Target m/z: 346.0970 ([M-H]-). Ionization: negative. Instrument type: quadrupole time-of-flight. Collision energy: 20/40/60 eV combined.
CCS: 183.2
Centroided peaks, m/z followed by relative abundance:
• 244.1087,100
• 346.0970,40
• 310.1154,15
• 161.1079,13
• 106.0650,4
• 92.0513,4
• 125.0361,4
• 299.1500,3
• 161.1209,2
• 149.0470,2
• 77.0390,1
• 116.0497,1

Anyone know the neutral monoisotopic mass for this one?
347.1037
What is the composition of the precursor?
C17H17ClN3O3-
Annotate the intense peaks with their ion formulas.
244.1087 C13H14N3O2-; 161.1079 C10H13N2-; 125.0361 C5H5N2O2-; 106.0650 C7H8N-; 92.0513 C6H6N-
Fragment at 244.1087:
C13H14N3O2-
Single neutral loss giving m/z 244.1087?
C4H3ClO
Chemical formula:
C17H18ClN3O3
Double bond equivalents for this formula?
10
Functional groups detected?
amide, aniline nitrogen, benzene ring, piperazine, furan, aryl chloride
Tentative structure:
O=C(NCC(=O)N1CCN(c2ccccc2)CC1)c1ccc(Cl)o1
What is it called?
5-chloro-N-[2-oxo-2-(4-phenylpiperazin-1-yl)ethyl]furan-2-carboxamide
